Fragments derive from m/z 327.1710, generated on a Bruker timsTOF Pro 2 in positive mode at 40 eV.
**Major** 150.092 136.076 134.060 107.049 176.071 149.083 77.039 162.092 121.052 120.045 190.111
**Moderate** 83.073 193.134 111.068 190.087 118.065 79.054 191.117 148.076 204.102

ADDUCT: [M+H]+
FORMULA: C19H22N2O3
SMILES: COc1ccccc1N1CCN(C(=O)COc2ccccc2)CC1
